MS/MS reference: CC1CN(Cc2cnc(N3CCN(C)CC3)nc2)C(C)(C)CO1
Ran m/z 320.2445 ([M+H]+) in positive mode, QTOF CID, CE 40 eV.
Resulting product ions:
84.0801 24 C5H10N+
85.0761 6 C4H9N2+
97.0789 6
98.0850 6 C5H10N2+
108.0553 7 C5H6N3+
110.0715 5
122.0726 14 C6H8N3+
124.0873 5
136.0880 100 C7H10N3+
150.1030 9 C8H12N3+
162.1052 6
193.1461 10 C10H17N4+
CCS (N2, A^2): 190.1
